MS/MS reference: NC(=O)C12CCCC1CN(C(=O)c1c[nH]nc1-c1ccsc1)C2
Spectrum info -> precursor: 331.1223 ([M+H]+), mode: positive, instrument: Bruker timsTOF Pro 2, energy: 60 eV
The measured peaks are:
77.0388[4] <C6H5+>, 79.0554[3] <C6H7+>, 81.0700[10] <C6H9+>, 110.0972[41] <C7H12N+>, 121.0116[7], 122.0061[52], 134.0065[6] <C7H4NS+>, 138.0930[4] <C8H12NO+>, 139.0967[2], 149.0159[3] <C7H5N2S+>, 150.0018[100], 155.1209[3], 177.0124[96] <C8H5N2OS+>
Collision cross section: 173.3
